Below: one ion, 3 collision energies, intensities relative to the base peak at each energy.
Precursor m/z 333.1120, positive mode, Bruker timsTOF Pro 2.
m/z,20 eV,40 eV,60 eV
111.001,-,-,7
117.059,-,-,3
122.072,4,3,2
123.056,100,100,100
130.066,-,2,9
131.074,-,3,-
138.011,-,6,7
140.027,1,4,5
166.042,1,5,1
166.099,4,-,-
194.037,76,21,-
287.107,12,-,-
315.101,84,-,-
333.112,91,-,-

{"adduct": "[M+H]+", "formula": "C16H17ClN4O2", "smiles": "c1(Cl)ccc(N2CCC(NC(=O)c3cc(C)n(C)n3)C2=O)cc1", "name": "N-[1-(4-chlorophenyl)-2-oxopyrrolidin-3-yl]-1,5-dimethyl-1H-pyrazole-3-carboxamide"}
